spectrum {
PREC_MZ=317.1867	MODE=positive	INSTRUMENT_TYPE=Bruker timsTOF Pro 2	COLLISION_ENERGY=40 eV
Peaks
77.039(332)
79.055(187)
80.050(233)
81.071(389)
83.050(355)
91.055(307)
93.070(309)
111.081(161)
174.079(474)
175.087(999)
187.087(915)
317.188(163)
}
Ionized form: [M+H]+. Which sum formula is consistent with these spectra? C18H24N2O3. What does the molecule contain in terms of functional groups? methoxy; aniline nitrogen; benzene ring. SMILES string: o1c(C2CC2)nc2ccc(NC(COC)C3CCOCC3)cc12. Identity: 2-cyclopropyl-N-[2-methoxy-1-(oxan-4-yl)ethyl]-1,3-benzoxazol-6-amine.
